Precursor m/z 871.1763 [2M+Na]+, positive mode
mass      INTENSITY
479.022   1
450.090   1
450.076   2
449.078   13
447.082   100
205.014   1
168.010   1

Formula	C19H21FN2O4S2
Smiles	CCN(CC(=O)NC1CCS(=O)(=O)C1)C(=O)c1ccc(-c2ccc(F)cc2)s1
Name	N-(1,1-dioxo-1lambda6-thiolan-3-yl)-2-{N-ethyl-1-[5-(4-fluorophenyl)thiophen-2-yl]formamido}acetamide
Instrument	Bruker timsTOF Pro 2
Collision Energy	60 eV
Ccs	277.1
